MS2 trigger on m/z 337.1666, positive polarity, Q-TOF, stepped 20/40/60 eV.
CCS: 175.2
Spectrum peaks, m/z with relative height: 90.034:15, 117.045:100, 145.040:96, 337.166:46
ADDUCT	[M+H]+
FORMULA	C19H20N4O2
SMILES	CN(C)CC1CN(C(=O)c2cc3cccn3cn2)c2ccccc2O1
